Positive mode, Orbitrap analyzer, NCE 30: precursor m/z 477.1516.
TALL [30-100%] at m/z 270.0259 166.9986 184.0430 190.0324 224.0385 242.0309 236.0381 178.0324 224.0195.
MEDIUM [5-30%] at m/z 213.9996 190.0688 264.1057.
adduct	[M+H]+
neutral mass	476.1440
candidate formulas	C23H28N2O5S2 (+0.8 ppm), C21H29ClO10 (-1.3 ppm), C16H25F5N6OS2 (-1.7 ppm), C16H26F2N2O12 (-2.2 ppm); 184 CHNOPSFCl formulas within 5 ppm
formula	C23H28N2O5S2
fragments	270.0259 C11H12NO3S2+, 184.0430 C8H10NO2S+, 166.9986 C8H7S2+
groups	carboxylic acid; ester; lactam; secondary amine; thioether; benzene ring; thiophene
smiles	CCOC(=O)C(CCc1ccccc1)NC1CSC(c2cccs2)CN(CC(=O)O)C1=O
name	Temocapril
